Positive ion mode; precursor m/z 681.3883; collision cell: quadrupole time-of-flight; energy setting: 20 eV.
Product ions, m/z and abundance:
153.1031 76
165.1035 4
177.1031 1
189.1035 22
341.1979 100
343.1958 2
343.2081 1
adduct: [2M+H]+
neutral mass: 340.1899
precursor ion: C38H49N8O4+
formula: C19H24N4O2
rdbe: 10
groups: lactam, secondary amine, benzene ring, pyrazole
smiles: Cn1cc(C2OCCC2CNC2CCN(c3ccccc3)C2=O)cn1
